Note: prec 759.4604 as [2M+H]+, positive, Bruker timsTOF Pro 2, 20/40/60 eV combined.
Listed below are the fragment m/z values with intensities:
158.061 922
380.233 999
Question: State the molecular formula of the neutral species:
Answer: C23H29N3O2
Question: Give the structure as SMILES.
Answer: N1(C(=O)C2CC2)CCC(C2CCN(C(=O)c3ccc4ccn(C)c4c3)C2)CC1
